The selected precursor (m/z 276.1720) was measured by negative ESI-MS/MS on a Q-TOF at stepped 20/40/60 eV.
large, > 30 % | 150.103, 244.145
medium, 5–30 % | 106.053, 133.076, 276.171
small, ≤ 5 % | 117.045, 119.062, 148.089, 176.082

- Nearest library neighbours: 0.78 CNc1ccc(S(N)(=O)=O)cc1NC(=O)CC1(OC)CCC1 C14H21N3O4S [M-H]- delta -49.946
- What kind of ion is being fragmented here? [M-H]-
- Candidate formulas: C15H23N3O2 (+0.9 ppm), C8H23N9S (-1.6 ppm), C13H28NO3P (-5.1 ppm); 8 CHNOPSFCl formulas within 10 ppm
- What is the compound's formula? C15H23N3O2
- Degrees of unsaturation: 6
- Write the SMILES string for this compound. COC1(CC(=O)N2CCCCC2c2ncc[nH]2)CCC1
